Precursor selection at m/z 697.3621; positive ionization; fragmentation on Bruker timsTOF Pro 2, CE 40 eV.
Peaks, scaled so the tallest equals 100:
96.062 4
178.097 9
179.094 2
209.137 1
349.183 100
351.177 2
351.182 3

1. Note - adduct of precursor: [2M+H]+
2. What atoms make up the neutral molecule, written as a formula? C18H22F2N4O
3. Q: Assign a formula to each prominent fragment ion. 349.183 C18H23F2N4O+, 178.097 C9H12N3O+
4. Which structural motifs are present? urea, benzene ring, pyridine, aryl fluoride
5. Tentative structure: c1(CNC(=O)N(C)C(C)c2cc(F)ccc2F)ccnc(N(C)C)c1
6. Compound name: 1-[1-(2,5-difluorophenyl)ethyl]-3-{[2-(dimethylamino)pyridin-4-yl]methyl}-1-methylurea
